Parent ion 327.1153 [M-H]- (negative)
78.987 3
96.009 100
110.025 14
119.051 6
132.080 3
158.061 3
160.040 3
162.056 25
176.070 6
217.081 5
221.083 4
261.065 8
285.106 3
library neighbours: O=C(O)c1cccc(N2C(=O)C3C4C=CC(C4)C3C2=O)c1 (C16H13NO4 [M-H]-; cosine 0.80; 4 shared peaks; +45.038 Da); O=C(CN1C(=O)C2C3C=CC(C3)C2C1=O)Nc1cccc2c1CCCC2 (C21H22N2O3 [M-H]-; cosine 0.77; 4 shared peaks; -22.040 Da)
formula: C18H17FN2O3
fragments: 285.106 C16H14FN2O2-; 162.056 C9H8NO2-; 160.040 C9H6NO2-; 158.061 C10H8NO-; 110.025 C5H4NO2-; 96.009 C4H2NO2-
groups: amide, imide, benzene ring, aryl fluoride
smiles: O=C(CN1C(=O)C2C3C=CC(C3)C2C1=O)NCc1cccc(F)c1
instrument: Bruker timsTOF Pro 2
collision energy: 40 eV
ccs: 179.0
